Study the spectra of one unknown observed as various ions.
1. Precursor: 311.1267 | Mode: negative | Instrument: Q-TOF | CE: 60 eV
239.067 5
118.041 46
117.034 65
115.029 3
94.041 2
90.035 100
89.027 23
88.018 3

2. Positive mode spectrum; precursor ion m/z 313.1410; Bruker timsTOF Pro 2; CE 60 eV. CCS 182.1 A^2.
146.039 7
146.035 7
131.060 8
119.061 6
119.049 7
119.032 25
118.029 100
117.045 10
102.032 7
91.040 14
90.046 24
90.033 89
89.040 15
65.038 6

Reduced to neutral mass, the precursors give 312.1340 from 311.1267 as [M-H]-; 312.1337 from 313.1410 as [M+H]+.
1. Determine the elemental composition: C15H16N6O2
2. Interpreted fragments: from the [M-H]- precursor, 239.067 C11H7N6O-; 118.041 C6H4N3-; 90.035 C6H4N-; 89.027 C6H3N-
3. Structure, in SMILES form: n1n[nH]c2ccc(C(=O)Nc3cnn(CC4CCCO4)c3)cc12
